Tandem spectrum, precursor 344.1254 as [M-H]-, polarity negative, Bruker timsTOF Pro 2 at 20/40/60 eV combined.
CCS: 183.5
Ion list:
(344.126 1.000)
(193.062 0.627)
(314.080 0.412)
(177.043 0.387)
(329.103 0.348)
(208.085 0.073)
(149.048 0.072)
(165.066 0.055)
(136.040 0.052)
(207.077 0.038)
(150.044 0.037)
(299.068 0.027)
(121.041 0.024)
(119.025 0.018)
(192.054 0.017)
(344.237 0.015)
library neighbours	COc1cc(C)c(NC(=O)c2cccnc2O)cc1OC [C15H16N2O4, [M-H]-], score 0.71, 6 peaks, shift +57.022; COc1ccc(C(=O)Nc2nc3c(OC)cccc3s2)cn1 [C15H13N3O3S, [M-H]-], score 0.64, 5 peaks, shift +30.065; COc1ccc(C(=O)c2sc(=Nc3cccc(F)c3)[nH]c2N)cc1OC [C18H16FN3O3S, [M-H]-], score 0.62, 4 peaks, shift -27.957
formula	C17H19N3O5
fragments	329.103 C16H15N3O5-, 314.080 C15H12N3O5-, 208.085 C10H12N2O3-, 177.043 C9H7NO3-, 149.048 C8H7NO2-
smiles	COc1cc(NC(=O)c2cccnc2O)c(C(=O)N(C)C)cc1OC
